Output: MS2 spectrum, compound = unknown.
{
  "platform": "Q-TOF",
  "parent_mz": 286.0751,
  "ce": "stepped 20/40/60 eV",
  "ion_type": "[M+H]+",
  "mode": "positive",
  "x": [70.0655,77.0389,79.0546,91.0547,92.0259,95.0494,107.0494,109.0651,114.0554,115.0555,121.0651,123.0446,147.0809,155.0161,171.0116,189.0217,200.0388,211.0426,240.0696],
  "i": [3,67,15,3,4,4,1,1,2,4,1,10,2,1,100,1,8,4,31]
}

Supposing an [M+H]+ ion, M works out to 286.0751 - 1.0073 = 285.0678 Da.
Accurate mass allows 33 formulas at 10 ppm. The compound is C12H15NO5S (+2.6 ppm, 6 rings plus double bonds).
Reading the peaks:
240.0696 C11H14NO3S+, loss of formic acid (or H2O + CO) (CH2O2)
211.0426 C10H11O3S+, loss of glycine (C2H5NO2)
200.0388 C8H10NO3S+, loss of C4H6O2
171.0116 C7H7O3S+, loss of C5H9NO2
95.0494 C6H7O+, loss of C6H9NO4S
92.0259 C6H4O+, loss of C6H12NO4S
91.0547 C7H7+, loss of C5H9NO5S
79.0546 C6H7+, loss of C6H9NO5S
77.0389 C6H5+, loss of C6H11NO5S; phenyl
Give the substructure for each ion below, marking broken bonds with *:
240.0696 *CN(CC=C)S(=O)(=O)c1ccccc1OC
171.0116 *S(=O)(=O)c1ccccc1OC
95.0494 *Oc1ccccc1*
92.0259 *Oc1ccccc1*
Structure: C=CCN(CC(=O)O)S(=O)(=O)c1ccccc1OC (C12H15NO5S).
